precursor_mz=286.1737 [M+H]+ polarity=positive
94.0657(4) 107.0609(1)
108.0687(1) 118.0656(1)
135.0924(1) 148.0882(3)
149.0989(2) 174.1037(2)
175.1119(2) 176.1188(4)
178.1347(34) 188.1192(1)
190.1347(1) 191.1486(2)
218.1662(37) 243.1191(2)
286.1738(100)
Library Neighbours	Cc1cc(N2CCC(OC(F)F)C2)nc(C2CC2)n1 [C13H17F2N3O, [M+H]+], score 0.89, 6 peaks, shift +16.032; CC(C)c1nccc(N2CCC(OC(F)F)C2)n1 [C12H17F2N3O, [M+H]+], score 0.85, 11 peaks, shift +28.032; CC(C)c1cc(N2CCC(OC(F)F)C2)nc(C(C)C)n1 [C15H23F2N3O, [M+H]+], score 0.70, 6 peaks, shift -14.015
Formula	C14H21F2N3O
Groups	pyrrolidine; pyrimidine
Smiles	CCCCc1nc(C)cc(N2CCC(OC(F)F)C2)n1
Instrument	Bruker timsTOF Pro 2
Collision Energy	20/40/60 eV combined
Ccs	169.3
